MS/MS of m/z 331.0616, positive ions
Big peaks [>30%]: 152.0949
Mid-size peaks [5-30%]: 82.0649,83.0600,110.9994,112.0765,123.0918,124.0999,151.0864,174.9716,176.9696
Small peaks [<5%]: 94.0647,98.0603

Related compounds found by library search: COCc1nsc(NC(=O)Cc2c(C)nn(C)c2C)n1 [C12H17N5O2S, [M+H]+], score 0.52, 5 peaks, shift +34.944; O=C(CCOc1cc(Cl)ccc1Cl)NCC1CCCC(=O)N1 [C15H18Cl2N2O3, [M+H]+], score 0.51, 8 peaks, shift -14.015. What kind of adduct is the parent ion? [M+H]+. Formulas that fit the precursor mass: C7H16Cl2N8OS (-0.5 ppm), C10H16F6OS2 (-1.1 ppm), C14H16Cl2N2O3 (+1.6 ppm), C12H15ClN4O3S (-3.1 ppm), C9H16ClFN4O4S (-6.5 ppm); 104 CHNOPSFCl formulas within 10 ppm. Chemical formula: C14H16Cl2N2O3. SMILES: O=C(COc1ccc(Cl)cc1Cl)NCC1CCCC(=O)N1. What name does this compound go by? 2-(2,4-dichlorophenoxy)-N-{[(2R)-6-oxopiperidin-2-yl]methyl}acetamide. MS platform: Bruker timsTOF Pro 2. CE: 40 eV. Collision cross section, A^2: 178.8.
